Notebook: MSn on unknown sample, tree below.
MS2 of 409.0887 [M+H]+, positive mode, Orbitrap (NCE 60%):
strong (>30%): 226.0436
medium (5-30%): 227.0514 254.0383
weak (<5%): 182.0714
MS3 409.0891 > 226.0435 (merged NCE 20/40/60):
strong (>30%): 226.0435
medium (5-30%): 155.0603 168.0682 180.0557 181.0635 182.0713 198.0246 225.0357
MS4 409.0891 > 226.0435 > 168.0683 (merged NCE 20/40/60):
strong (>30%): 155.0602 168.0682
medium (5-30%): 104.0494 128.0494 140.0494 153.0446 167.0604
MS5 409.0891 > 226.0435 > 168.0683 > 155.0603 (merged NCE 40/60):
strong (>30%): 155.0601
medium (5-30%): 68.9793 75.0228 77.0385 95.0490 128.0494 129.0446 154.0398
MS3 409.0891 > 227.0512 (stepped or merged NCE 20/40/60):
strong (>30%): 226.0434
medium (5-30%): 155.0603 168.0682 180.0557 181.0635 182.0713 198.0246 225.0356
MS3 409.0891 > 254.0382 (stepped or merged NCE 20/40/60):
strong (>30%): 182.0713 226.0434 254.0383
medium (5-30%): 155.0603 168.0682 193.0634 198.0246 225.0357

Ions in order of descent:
C21H18ClN4OS+ -(C9H10ClNO)-> C12H8N3S+
C21H18ClN4OS+ -(C9H9ClNO)-> C12H9N3S+
C21H18ClN4OS+ -(C8H10ClN)-> C13H8N3OS+
- MolecularFormula: C21H17ClN4OS
- Any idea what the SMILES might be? Nc1c(C(=O)NCCc2ccc(Cl)cc2)sc2nc(-c3ccncc3)ccc12
- What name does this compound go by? 3-amino-N-[2-(4-chlorophenyl)ethyl]-6-pyridin-4-ylthieno[2,3-b]pyridine-2-carboxamide
